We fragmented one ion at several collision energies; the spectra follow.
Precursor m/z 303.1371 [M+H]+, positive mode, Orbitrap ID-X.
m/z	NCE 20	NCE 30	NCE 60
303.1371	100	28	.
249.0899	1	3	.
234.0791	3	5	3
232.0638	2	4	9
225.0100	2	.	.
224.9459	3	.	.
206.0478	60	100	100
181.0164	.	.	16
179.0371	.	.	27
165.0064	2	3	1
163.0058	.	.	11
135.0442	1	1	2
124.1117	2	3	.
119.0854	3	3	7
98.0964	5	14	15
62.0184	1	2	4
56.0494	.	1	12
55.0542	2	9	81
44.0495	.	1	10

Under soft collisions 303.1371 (C16H20ClN4+) leads; under hard collisions 206.0478 (C10H9ClN3+) leads.
Fragments: 206.0478 C10H9ClN3+; 163.0058 C8H4ClN2+; 98.0964 C6H12N+; 56.0494 C3H6N+; 55.0542 C4H7+; 44.0495 C2H6N+
Formula: C16H19ClN4
Smiles: Clc1ccc2nc(N3CCN(C4CCC4)CC3)cnc2c1
